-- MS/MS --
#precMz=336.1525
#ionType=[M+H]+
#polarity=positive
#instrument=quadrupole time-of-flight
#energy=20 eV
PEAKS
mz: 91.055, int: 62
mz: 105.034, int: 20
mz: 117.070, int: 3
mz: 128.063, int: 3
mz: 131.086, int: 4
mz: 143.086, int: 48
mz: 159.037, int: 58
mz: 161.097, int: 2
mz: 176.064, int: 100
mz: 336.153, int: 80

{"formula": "C17H19F2N3O2", "smiles": "Cn1nc(C(=O)NC2CC(CO)(c3ccccc3)C2)cc1C(F)F"}
